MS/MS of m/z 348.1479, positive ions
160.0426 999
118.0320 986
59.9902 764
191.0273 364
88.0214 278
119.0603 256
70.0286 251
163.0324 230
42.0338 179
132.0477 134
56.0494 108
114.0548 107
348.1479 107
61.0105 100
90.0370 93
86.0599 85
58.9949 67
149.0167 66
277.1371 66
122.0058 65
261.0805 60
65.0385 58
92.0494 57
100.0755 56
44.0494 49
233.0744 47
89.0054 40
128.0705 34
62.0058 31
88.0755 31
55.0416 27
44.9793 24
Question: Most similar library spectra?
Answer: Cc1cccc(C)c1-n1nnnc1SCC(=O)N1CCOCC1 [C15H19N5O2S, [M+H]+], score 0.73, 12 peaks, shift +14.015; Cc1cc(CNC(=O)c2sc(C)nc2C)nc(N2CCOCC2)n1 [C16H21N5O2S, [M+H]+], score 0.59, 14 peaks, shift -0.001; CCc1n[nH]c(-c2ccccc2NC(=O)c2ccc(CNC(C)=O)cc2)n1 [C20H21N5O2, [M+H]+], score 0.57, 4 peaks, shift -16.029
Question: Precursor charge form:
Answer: [M+H]+
Question: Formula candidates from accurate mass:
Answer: C8H20ClF2N9O2 (+2.8 ppm), C16H21N5O2S (-2.8 ppm), C9H26N5O5PS (+4.0 ppm); 32 CHNOPSFCl formulas within 5 ppm
Question: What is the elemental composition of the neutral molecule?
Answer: C16H21N5O2S
Question: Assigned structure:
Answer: CC(C)c1ccc(-n2nnnc2SCC(=O)N2CCOCC2)cc1
Question: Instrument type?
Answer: Orbitrap ID-X, MSn scans merged into one pseudo-MS2
Question: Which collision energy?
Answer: stepped or merged NCE 20/30/40/60
